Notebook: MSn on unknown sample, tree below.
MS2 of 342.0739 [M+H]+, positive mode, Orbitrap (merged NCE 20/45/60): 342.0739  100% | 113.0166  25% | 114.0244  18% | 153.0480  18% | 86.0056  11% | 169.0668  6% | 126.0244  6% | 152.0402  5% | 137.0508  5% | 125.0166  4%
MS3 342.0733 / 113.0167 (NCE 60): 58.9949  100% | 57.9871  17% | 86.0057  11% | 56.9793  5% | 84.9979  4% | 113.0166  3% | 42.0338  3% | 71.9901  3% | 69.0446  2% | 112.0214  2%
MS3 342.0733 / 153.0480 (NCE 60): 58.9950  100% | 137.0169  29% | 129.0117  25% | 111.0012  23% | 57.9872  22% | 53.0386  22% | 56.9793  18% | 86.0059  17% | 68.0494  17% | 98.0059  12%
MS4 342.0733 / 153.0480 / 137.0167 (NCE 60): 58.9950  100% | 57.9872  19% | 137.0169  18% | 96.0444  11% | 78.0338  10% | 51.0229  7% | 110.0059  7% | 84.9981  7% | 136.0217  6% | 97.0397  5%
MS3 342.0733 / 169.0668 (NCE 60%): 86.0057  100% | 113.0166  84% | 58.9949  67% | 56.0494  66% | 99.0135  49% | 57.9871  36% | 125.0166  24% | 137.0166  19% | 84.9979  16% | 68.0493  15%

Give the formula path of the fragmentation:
C14H17FN3O2S2+, minus C10H12FNO2S gives C4H5N2S+
C14H17FN3O2S2+, minus C7H8FNO2S gives C7H9N2S+, minus CH4 gives C6H5N2S+
C14H17FN3O2S2+, minus C7H6FO2S gives C7H11N3S+
Formula: C14H16FN3O2S2
Smiles: s1ccnc1N1CCC(NS(=O)(=O)c2ccc(F)c(C)c2)C1
